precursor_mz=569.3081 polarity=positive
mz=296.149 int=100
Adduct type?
[2M+Na]+
Calculate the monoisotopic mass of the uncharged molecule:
273.1590
What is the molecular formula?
C14H19N5O
Instrument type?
Bruker timsTOF Pro 2
Collision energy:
40 eV
CCS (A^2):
239.6
